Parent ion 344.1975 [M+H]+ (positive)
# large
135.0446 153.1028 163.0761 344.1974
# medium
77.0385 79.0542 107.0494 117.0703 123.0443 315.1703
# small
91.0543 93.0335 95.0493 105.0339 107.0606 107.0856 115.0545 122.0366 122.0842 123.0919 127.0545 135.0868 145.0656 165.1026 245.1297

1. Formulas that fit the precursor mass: C19H25N3O3 (+1.8 ppm), C11H29N5O5S (+3.7 ppm), C15H29F3NO2P (+4.1 ppm), C16H26F5NO (-9.4 ppm), C9H29N9OS2 (-10.0 ppm); 40 CHNOPSFCl formulas within 10 ppm
2. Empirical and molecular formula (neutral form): C19H25N3O3
3. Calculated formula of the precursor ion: C19H26N3O3+
4. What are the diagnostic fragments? 91.0543 = benzyl/tropylium, 77.0385 = phenyl
5. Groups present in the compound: secondary amine; benzene ring; imidazole
6. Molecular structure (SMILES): Cn1ccnc1C1OCCC1CNCc1cccc2c1OCCCO2
7. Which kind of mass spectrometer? Bruker timsTOF Pro 2
8. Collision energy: 20/40/60 eV combined
9. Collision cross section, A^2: 181.9
